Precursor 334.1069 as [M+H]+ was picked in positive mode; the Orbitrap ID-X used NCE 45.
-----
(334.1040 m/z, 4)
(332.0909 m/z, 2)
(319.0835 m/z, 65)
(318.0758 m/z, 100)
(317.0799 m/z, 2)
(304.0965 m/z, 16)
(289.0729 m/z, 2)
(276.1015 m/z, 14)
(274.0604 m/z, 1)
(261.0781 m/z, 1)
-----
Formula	C20H15NO4
Fragments	319.0835 C19H13NO4+, 318.0758 C19H12NO4+, 304.0965 C19H14NO3+, 276.1015 C18H14NO2+
Class	Alkaloids and derivatives / Benzophenanthridine alkaloids
Np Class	Alkaloids; Tyrosine alkaloids
Groups	aniline nitrogen; benzene ring
Smiles	CN1Cc2c(ccc3c2OCO3)-c2ccc3cc4c(cc3c21)OCO4
Name	Dihydrosanguinarine
Reported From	Chelidonium majus, Papaver somniferum and 38 more
